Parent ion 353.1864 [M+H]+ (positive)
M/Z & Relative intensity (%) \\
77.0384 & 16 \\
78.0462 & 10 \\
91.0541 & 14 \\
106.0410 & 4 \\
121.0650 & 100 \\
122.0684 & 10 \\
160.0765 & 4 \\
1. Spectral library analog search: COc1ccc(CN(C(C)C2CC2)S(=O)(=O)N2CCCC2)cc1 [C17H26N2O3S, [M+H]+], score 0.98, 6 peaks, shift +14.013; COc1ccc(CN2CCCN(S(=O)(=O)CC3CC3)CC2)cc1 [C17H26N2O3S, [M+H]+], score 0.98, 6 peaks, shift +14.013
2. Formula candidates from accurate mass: C13H26ClFN6O2 (+0.4 ppm), C21H24N2O3 (+1.2 ppm), C11H25FN8O2S (-4.0 ppm), C14H29FN4OS2 (+6.9 ppm); 48 CHNOPSFCl formulas within 10 ppm
3. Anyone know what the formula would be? C21H24N2O3
4. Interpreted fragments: 160.0765 C10H10NO+; 121.0650 C8H9O+; 106.0410 C7H6O+; 91.0541 C7H7+; 78.0462 C6H6+; 77.0384 C6H5+
5. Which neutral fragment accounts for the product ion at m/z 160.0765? C11H15NO2
6. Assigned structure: C(=O)(c1cccc(N2CCCC2=O)c1)N(CC)Cc1ccc(OC)cc1
7. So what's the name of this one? N-ethyl-N-[(4-methoxyphenyl)methyl]-3-(2-oxopyrrolidin-1-yl)benzamide
8. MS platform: Bruker timsTOF Pro 2
9. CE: 60 eV
10. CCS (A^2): 188.8
